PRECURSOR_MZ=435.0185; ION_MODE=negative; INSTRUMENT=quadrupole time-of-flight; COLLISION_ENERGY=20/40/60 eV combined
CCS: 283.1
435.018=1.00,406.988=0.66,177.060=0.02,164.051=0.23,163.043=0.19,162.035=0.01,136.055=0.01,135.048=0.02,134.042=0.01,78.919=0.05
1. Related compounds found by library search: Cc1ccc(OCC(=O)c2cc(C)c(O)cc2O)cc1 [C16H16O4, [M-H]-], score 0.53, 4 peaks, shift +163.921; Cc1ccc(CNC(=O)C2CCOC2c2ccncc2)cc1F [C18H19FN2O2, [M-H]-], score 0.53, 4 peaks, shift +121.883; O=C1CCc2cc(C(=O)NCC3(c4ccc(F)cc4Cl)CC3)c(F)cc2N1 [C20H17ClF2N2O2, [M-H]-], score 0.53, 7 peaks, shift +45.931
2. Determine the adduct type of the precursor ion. [M-H]-
3. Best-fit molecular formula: C19H18BrFN2O2S
4. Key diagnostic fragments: 78.919 = bromide
5. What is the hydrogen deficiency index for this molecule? 11
6. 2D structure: O=C1CCc2cc(C(=O)NCC3(c4ccc(Br)s4)CCC3)c(F)cc2N1
